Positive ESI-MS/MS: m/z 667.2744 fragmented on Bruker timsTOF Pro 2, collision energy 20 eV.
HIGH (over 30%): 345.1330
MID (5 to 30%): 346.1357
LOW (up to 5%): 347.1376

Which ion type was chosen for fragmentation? [2M+Na]+
Monoisotopic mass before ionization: 322.1430
Q: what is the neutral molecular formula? C18H18N4O2
Major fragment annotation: 345.1330 C18H18N4NaO2+
